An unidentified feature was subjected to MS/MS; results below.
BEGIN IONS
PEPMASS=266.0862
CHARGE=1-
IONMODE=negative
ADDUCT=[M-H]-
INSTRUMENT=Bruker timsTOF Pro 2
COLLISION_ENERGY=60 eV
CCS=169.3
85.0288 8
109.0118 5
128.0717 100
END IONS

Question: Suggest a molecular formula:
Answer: C13H17NO3S
Question: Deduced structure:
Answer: C1CN(C(=O)Cc2ccc(C)s2)CC1(C)C(=O)O
